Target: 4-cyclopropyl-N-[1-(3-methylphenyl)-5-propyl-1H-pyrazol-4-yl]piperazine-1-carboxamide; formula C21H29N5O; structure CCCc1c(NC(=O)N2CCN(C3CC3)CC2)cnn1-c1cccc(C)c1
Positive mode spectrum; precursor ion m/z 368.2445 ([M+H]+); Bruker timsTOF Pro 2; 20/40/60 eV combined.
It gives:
98.0975|3 = C6H12N+ / 127.1240|28 = C7H15N2+ / 157.0782|3 = C10H9N2+ / 173.0725|2 / 199.1228|3 = C13H15N2+ / 200.0829|7 = C11H10N3O+ / 213.0909|8 = C12H11N3O+ / 242.1303|100 = C14H16N3O+ / 368.2458|8 = C21H30N5O+
